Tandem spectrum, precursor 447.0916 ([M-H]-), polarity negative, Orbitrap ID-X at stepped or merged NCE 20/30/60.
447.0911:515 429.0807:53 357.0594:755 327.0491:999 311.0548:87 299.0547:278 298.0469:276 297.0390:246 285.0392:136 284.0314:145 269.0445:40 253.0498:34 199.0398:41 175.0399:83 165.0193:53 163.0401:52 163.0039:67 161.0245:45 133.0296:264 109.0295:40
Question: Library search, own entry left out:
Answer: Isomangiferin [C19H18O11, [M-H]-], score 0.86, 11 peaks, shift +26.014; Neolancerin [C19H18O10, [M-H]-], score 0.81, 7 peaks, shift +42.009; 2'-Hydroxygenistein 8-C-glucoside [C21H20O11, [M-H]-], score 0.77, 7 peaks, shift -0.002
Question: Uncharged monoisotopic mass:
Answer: 448.1006
Question: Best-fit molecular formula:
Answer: C21H20O11
Question: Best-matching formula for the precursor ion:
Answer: C21H19O11-
Question: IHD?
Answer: 12
Question: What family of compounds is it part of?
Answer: Flavonoid glycosides
Question: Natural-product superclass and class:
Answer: Shikimates and Phenylpropanoids / Flavonoids / Flavones
Question: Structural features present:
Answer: phenol, alcohol, benzene ring
Question: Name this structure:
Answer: Orientin
Question: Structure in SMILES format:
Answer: O=c1cc(-c2ccc(O)c(O)c2)oc2c(C3OC(CO)C(O)C(O)C3O)c(O)cc(O)c12
Question: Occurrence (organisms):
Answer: Passiflora incarnata, Vitex polygama, among others
